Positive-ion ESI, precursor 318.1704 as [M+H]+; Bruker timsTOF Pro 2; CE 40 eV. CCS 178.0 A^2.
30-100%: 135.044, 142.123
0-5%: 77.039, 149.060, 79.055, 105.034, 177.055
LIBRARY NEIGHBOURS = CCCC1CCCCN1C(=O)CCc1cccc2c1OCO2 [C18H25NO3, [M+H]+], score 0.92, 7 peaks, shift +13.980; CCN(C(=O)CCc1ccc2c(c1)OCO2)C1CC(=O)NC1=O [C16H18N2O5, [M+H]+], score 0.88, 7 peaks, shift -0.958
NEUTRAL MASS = 317.1627
FORMULA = C18H23NO4
FRAGMENTS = 142.123 C8H16NO+; 135.044 C8H7O2+
SMILES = O=C(CCc1ccc2c(c1)OCO2)N1CCC2(CCOCC2)C1
